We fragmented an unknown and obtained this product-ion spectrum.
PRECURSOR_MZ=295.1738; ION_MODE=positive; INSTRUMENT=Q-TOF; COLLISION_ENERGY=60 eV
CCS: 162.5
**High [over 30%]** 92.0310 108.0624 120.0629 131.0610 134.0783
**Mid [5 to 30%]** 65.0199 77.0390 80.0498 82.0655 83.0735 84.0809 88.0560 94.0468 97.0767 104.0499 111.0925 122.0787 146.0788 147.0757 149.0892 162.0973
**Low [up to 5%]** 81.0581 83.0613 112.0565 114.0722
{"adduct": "[M+H]+", "formula": "C15H20F2N4", "smiles": "FC(F)CN1CCCN(Cc2nc3ccccc3[nH]2)CC1", "name": "2-{[4-(2,2-difluoroethyl)-1,4-diazepan-1-yl]methyl}-1H-1,3-benzodiazole"}
